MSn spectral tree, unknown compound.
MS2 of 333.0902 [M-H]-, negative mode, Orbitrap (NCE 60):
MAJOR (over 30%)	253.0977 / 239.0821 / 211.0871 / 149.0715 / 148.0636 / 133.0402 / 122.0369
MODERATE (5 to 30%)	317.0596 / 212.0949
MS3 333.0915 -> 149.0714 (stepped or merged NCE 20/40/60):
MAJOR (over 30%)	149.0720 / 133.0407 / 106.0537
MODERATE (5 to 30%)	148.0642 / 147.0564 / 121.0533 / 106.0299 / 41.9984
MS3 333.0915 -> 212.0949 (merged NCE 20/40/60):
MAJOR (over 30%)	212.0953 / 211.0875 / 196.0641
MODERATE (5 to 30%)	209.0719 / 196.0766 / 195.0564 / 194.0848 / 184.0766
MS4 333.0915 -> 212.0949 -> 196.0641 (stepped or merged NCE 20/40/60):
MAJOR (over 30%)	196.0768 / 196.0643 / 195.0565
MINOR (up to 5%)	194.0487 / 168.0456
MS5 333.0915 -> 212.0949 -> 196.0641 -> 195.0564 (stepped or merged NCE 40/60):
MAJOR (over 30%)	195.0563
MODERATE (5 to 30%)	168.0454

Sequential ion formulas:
C16H17N2O4S- -(C8H8O3S)-> C8H9N2O-
Determine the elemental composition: C16H18N2O4S. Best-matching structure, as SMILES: COc1ccc(C)cc1S(=O)(=O)Nc1ccc(NC(C)=O)cc1. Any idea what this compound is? N-(4-{[(2-methoxy-5-methylphenyl)sulfonyl]amino}phenyl)acetamide.
